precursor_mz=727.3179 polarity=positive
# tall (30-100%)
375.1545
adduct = [2M+Na]+
formula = C18H20N6O2
precursor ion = C36H40N12NaO4+
fragments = 375.1545 C18H20N6NaO2+
instrument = Bruker timsTOF Pro 2
collision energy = 20 eV
ccs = 263.8
